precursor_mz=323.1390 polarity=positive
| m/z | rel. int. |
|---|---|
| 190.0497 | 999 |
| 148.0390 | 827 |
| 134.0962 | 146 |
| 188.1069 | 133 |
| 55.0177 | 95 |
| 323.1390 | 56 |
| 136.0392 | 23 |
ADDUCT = [M+H]+
NEUTRAL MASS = 322.1317
CANDIDATE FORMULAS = C19H18N2O3 (-0.1 ppm), C9H16F2N8O3 (+1.2 ppm), C12H18N8OS (-2.2 ppm); 23 CHNOPSFCl formulas within 5 ppm
FORMULA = C19H18N2O3
SMILES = c1ccc2oc(=O)n(CCC(=O)N3CCc4ccccc4C3)c2c1
INSTRUMENT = Orbitrap ID-X
COLLISION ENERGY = NCE 30%
